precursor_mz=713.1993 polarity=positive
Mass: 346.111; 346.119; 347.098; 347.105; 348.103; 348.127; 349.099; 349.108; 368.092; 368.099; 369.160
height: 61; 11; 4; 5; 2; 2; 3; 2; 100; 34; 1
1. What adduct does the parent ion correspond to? [2M+Na]+
2. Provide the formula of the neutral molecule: C18H19NO4S
3. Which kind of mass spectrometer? Bruker timsTOF Pro 2
4. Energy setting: 20 eV
5. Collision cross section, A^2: 243.3
